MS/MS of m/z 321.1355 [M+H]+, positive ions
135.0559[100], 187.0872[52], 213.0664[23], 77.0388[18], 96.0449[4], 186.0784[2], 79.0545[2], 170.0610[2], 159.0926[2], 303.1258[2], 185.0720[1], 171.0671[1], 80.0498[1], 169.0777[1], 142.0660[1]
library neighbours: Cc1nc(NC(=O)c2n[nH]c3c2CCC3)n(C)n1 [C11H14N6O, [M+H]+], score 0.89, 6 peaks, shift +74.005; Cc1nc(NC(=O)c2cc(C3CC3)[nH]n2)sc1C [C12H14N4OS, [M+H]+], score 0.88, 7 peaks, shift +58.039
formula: C18H16N4O2
diagnostic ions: 77.0388 = phenyl
smiles: O=C(Nc1cccc(Oc2ccncc2)c1)c1cc(C2CC2)[nH]n1
instrument: Bruker timsTOF Pro 2
collision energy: 40 eV
ccs: 187.9
